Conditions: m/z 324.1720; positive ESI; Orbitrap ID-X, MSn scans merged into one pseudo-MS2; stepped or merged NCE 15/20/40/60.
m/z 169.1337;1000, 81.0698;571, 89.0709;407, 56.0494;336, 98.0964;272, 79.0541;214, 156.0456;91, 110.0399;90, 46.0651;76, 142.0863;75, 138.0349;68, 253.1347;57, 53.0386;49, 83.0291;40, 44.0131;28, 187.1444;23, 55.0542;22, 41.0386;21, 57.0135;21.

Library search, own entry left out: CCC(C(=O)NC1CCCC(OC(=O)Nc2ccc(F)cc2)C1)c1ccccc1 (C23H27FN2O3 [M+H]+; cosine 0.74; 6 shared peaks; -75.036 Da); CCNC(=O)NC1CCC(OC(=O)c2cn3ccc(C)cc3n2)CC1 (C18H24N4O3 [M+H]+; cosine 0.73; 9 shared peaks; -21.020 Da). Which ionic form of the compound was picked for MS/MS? [M+H]+. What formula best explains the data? C16H22FN3O3. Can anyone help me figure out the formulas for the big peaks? 169.1337 C9H17N2O+, 156.0456 C7H7FNO2+, 110.0399 C6H5FN+, 98.0964 C6H12N+, 89.0709 C3H9N2O+, 81.0698 C6H9+, 79.0541 C6H7+, 56.0494 C3H6N+. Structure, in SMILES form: c1cc(F)ccc1NC(=O)OC1CCCC(NC(=O)NCC)C1.
